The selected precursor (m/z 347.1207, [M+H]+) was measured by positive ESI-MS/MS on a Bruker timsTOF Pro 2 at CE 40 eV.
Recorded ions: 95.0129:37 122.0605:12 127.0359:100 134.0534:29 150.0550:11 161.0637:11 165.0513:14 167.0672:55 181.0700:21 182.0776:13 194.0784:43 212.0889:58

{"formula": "C18H16F2N2O3", "groups": "alcohol; tertiary amine; benzene ring; pyrrolidine; furan; aryl fluoride", "name": "5-(2,5-difluorophenyl)-1-{[5-(furan-2-yl)-1,2-oxazol-3-yl]methyl}pyrrolidin-3-ol", "smiles": "OC1CC(c2cc(F)ccc2F)N(Cc2cc(-c3ccco3)on2)C1"}
